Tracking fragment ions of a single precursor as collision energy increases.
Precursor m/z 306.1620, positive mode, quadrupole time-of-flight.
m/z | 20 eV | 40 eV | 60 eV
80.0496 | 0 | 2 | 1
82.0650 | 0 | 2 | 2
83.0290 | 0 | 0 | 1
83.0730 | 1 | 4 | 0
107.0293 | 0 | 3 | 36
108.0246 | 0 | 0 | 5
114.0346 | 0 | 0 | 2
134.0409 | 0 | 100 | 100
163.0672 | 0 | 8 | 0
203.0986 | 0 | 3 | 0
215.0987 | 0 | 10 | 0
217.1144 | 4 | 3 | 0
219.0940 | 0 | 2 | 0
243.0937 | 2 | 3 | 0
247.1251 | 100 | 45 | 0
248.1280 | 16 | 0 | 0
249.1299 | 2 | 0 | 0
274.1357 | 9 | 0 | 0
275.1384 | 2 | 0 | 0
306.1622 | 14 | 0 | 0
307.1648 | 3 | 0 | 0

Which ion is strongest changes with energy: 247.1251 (C14H16FN2O+) at the low end, 134.0409 (C8H5FN+) at the high end.
Adduct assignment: [M+H]+
Give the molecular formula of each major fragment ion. 247.1251 C14H16FN2O+, 134.0409 C8H5FN+, 107.0293 C7H4F+
Based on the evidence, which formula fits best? C16H20FN3O2
Structure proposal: CNC(=O)C1(COC)CCCN1Cc1ccc(C#N)c(F)c1
Identify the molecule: 1-[(4-cyano-3-fluorophenyl)methyl]-2-(methoxymethyl)-N-methylpyrrolidine-2-carboxamide
